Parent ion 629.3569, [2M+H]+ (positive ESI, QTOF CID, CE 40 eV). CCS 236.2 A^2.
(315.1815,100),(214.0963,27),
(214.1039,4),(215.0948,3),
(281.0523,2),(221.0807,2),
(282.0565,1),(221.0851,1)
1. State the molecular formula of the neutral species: C17H22N4O2
2. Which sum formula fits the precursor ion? C34H45N8O4+
3. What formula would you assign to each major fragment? 315.1815 C17H23N4O2+, 214.0963 C12H12N3O+
4. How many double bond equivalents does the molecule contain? 9
5. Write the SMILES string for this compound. CC(NC(=O)N1CCCC1CO)c1cccc(-n2ccnc2)c1
